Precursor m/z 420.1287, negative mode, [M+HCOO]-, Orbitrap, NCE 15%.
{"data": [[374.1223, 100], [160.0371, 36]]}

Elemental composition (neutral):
C18H16F3N5O
Looking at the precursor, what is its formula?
C19H17F3N5O3-
How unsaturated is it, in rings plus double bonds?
12
Q: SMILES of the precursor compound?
Cn1nc(-c2cccnc2)cc1CNC(=O)Nc1ccc(C(F)(F)F)cc1
